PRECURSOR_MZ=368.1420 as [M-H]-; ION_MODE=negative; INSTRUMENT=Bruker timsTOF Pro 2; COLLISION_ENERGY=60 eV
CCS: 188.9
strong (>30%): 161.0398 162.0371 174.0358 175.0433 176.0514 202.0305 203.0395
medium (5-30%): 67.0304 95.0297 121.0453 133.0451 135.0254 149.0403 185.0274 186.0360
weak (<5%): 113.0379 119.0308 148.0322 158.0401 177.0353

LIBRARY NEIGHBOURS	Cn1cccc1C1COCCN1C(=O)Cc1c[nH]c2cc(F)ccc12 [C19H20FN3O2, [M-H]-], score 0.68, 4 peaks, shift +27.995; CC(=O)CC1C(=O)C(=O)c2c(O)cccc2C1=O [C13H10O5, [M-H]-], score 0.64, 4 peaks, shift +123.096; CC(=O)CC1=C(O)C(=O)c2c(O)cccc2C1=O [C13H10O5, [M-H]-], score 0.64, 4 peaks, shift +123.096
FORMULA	C20H20FN3O3
FRAGMENTS	203.0395 C11H6FNO2-; 176.0514 C10H7FNO-; 174.0358 C10H5FNO-
SMILES	O=C(NC1CC(Cn2ccnc2)CC1O)c1cc(F)ccc1-c1ccoc1
